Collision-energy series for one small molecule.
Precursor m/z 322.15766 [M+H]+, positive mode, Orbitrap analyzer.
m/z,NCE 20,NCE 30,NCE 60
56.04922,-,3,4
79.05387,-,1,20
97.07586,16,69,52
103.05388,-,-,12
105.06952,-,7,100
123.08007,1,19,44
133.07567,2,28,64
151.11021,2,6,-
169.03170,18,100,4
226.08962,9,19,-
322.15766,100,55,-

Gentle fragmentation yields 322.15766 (C16H24N3O2S+) as the main ion, while stronger fragmentation makes 105.06952 (C8H9+) the main ion.
Question: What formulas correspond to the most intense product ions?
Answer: 226.08962 C11H16NO2S+, 169.03170 C8H9O2S+, 133.07567 C8H9N2+, 105.06952 C8H9+, 103.05388 C8H7+, 97.07586 C5H9N2+
Question: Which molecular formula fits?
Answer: C16H23N3O2S
Question: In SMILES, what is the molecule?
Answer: Cc1cc(C)n(C(C)CNS(=O)(=O)c2ccc(C)c(C)c2)n1
